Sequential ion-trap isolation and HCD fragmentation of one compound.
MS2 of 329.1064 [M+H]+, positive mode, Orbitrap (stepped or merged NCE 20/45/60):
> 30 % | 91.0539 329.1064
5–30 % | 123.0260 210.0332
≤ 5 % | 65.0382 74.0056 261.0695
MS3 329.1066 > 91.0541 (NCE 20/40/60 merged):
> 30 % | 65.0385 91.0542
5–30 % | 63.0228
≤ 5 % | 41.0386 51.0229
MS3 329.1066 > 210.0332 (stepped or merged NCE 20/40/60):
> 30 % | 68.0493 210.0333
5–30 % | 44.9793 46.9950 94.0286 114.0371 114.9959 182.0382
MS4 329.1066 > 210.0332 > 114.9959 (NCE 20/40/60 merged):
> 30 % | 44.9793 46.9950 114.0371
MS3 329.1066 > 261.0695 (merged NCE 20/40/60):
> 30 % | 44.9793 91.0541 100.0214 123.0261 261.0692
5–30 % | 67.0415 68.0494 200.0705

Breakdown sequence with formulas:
C16H17N4O2S+ -(C9H10N4O2S)-> C7H7+
C16H17N4O2S+ -(C8H9N)-> C8H8N3O2S+
Q: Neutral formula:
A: C16H16N4O2S
Q: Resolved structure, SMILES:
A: Cc1nsc(N2CC3C(=O)N(Cc4ccccc4)C(=O)C3C2)n1
